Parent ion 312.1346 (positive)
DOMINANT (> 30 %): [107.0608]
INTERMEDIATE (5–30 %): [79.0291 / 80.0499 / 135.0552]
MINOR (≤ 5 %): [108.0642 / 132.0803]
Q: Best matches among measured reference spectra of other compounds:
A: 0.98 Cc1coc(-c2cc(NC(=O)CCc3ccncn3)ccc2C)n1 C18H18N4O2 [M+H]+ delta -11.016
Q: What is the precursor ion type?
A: [M+H]+
Q: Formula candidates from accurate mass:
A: C17H17N3O3 (+1.1 ppm), C9H21N5O5S (+3.2 ppm), C17H17F4N (-7.7 ppm), C12H23FNO5P (-7.9 ppm); 37 CHNOPSFCl formulas within 10 ppm
Q: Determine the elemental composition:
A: C17H17N3O3
Q: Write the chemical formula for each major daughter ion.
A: 135.0552 C7H7N2O+; 107.0608 C6H7N2+; 80.0499 C5H6N+; 79.0291 C4H3N2+
Q: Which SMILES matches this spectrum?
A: O=C(O)C1c2ccccc2CCN1C(=O)CCc1ccncn1
Q: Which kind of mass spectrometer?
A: Bruker timsTOF Pro 2
Q: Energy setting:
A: 60 eV
Q: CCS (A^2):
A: 244.8
